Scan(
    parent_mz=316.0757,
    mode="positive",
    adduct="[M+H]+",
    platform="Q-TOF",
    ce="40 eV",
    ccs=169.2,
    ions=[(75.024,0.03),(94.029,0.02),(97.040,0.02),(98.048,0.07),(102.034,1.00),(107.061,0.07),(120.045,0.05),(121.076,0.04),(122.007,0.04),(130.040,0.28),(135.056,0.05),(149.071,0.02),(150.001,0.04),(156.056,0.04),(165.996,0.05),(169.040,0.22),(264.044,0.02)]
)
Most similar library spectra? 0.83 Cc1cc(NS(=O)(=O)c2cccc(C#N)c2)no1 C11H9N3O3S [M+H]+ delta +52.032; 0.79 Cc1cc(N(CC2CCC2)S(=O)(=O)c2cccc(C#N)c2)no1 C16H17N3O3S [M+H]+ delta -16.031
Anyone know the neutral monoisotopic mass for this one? 315.0678
Candidate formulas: C15H10F5NO (+0.5 ppm), C7H15ClFN7O2S (+1.2 ppm), C15H13N3O3S (+2.1 ppm), C12H12ClF2N5O (-4.5 ppm), C9H18ClN3O5S (+9.1 ppm); 62 CHNOPSFCl formulas within 10 ppm
Neutral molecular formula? C15H13N3O3S
Q: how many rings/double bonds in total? 11
Give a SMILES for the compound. C(#N)c1cccc(S(=O)(=O)N(CC#CC)c2cc(C)on2)c1
